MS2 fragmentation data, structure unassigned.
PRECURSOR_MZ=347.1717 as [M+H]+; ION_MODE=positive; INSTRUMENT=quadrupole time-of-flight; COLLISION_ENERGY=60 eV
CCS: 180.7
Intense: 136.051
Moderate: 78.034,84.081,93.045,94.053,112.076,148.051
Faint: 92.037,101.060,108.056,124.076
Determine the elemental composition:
C17H22N4O4
Proposed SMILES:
CCOC(=O)C1CCCN(C(=O)CCn2nc3ccccn3c2=O)C1
